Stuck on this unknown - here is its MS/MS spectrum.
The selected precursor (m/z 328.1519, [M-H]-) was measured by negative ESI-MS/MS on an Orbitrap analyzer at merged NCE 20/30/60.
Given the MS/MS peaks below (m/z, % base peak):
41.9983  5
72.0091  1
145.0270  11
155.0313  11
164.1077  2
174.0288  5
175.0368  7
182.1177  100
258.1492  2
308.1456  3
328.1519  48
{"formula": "C17H22F3NO2", "smiles": "O=C(CC1CCCCC1)NCC(O)c1ccc(C(F)(F)F)cc1"}
